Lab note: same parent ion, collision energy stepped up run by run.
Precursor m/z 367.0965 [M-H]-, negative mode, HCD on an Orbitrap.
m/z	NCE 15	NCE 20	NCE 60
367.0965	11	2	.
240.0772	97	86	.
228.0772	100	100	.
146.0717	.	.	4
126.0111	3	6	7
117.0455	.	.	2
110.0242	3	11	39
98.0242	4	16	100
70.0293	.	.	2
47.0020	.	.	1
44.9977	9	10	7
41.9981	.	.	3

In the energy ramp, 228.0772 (C12H10N3O2-) starts as the base peak and 98.0242 (C4H4NO2-) ends as it.
FRAGMENTS	240.0772 C13H10N3O2-, 228.0772 C12H10N3O2-, 110.0242 C5H4NO2-, 98.0242 C4H4NO2-
FORMULA	C19H17ClN4O2
SMILES	O=C(NCc1nc2ccccc2[nH]1)C1CC(=O)N(c2ccc(Cl)cc2)C1
